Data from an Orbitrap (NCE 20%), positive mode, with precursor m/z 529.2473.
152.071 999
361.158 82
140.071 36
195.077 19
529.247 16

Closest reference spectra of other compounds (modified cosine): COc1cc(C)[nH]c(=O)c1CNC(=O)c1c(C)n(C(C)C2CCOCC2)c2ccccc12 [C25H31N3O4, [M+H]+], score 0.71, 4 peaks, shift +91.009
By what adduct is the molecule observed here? [M+H]+
What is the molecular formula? C27H36N4O5S
What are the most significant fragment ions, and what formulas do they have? 361.158 C19H25N2O3S+; 152.071 C8H10NO2+; 140.071 C7H10NO2+
What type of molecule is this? Organoheterocyclic compounds > Indoles and derivatives > Indolecarboxylic acids and derivatives
Proposed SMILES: CCS(=O)(=O)N1CCC(C(C)n2c(C)c(C(=O)NCc3c(OC)cc(C)[nH]c3=O)c3ccccc32)CC1
